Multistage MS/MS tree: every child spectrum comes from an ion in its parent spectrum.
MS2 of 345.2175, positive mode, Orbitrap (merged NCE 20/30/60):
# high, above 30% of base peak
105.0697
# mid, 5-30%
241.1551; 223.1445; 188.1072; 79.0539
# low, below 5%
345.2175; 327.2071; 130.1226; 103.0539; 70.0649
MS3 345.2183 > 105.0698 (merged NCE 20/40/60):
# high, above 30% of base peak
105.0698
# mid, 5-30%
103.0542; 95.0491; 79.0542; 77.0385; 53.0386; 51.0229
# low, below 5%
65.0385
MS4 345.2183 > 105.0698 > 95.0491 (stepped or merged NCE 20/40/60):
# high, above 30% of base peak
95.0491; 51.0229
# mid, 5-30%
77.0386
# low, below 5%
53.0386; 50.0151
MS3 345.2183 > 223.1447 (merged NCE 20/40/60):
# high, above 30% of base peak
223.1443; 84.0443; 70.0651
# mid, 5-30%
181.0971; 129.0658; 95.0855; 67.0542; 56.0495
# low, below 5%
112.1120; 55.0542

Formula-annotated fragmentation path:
C20H29N2O3+ -(C12H20N2O3)-> C8H9+
C20H29N2O3+ -(C8H10O)-> C12H19N2O2+
{"adduct": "[M+H]+", "formula": "C20H28N2O3", "smiles": "c1cc(C)ccc1CN1C(=O)CCC1C(=O)N1CCCC1CC(C)O"}
